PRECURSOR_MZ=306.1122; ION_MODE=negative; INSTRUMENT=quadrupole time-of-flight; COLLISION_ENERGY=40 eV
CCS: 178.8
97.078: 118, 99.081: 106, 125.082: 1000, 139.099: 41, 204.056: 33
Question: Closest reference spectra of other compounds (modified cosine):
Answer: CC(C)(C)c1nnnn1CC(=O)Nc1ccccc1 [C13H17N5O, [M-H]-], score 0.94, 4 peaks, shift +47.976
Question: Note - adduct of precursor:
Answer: [M-H]-
Question: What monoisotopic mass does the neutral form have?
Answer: 307.1200
Question: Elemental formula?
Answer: C14H18ClN5O
Question: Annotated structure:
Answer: Cc1ccc(NC(=O)Cn2nnnc2C(C)(C)C)c(Cl)c1
Question: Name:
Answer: 2-(5-tert-butyl-1H-1,2,3,4-tetrazol-1-yl)-N-(2-chloro-4-methylphenyl)acetamide
